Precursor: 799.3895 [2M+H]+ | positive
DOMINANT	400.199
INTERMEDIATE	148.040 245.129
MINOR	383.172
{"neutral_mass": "399.1907", "formula": "C20H25N5O4", "rdbe": "11", "smiles": "CCOc1cc(C(=O)NC2CCN(C(=O)c3ccc(C(N)=O)cc3)CC2C)n[nH]1", "instrument": "Bruker timsTOF Pro 2", "collision_energy": "40 eV", "ccs": "280.6"}
